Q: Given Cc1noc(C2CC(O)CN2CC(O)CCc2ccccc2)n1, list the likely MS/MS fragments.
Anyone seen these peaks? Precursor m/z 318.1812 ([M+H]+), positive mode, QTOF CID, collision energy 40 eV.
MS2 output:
68.050:16[C4H6N+] 80.049:5[C5H6N+] 86.060:30[C4H8NO+] 91.054:44[C7H7+] 100.076:7[C5H10NO+] 105.069:3[C8H9+] 120.081:4[C8H10N+] 131.086:43[C10H11+] 198.128:13[C14H16N+] 206.153:4[C13H20NO+] 216.139:11[C14H18NO+] 234.149:100[C14H20NO2+]
